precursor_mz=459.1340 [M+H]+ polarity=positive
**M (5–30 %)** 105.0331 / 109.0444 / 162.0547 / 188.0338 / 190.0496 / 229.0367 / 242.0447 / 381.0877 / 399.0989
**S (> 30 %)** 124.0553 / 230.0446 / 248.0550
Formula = C26H19FN2O5
Diagnostic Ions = 109.0444 = fluorobenzyl; 105.0331 = benzoyl
Smiles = c1cc(F)ccc1NC(=O)Cn1cc(C(=O)c2ccccc2)c(=O)c2cc3c(cc21)OCCO3
Instrument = Orbitrap ID-X
Collision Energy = NCE 60%
